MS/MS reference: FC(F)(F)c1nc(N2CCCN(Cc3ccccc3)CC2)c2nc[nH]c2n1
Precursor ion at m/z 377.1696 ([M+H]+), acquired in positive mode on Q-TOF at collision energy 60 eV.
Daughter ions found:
MAJOR (> 30 %): 91.055 [C7H7+]. MODERATE (5–30 %): 216.050 [C7H5F3N5+] 196.043 [C7H4F2N5+]. MINOR (≤ 5 %): 65.039 [C5H5+] 230.065 [C8H7F3N5+].
CCS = 178.0
